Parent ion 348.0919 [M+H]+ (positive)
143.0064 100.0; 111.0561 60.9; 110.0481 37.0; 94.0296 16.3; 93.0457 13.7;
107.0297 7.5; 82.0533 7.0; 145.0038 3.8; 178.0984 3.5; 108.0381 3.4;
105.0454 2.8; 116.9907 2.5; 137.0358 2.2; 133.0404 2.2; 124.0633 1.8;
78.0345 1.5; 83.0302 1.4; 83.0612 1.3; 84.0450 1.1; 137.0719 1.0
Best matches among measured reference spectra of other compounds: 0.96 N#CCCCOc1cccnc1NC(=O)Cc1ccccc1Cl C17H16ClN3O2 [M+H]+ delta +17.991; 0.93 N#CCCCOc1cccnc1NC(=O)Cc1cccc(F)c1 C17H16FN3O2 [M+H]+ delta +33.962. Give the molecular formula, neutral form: C17H15ClFN3O2. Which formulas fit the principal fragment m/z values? 143.0064 C7H5ClF+, 108.0381 C7H5F+, 107.0297 C7H4F+, 82.0533 C4H6N2+. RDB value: 11. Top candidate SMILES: N#CCCCOc1cccnc1NC(=O)Cc1c(F)cccc1Cl. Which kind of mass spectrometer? Bruker timsTOF Pro 2. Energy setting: 60 eV. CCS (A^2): 176.7.
